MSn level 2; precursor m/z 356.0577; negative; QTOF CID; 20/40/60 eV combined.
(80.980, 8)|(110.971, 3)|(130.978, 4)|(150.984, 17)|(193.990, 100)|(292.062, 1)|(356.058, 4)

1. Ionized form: [M-H]-
2. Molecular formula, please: C16H14F3NO3S
3. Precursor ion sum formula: C16H13F3NO3S-
4. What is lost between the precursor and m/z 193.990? C10H10O2
5. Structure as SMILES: CC(CNC(=O)c1cscc1C(F)(F)F)(C(=O)O)c1ccccc1
6. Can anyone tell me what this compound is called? 2-methyl-2-phenyl-3-{[4-(trifluoromethyl)thiophen-3-yl]formamido}propanoic acid
